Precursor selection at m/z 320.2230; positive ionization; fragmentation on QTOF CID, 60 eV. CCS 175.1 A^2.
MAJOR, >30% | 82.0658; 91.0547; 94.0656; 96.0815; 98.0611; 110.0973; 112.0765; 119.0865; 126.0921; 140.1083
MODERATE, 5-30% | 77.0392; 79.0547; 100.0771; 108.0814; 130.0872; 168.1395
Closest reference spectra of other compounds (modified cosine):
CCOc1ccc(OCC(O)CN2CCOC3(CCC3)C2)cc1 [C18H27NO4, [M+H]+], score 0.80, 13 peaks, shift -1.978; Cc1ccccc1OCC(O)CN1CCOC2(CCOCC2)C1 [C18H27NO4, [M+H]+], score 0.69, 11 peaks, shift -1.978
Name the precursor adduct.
[M+H]+
Top-ranked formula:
C19H29NO3
Predicted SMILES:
Cc1ccc(C)c(OCC(O)CN2CCOC3(CCC3)C2)c1C
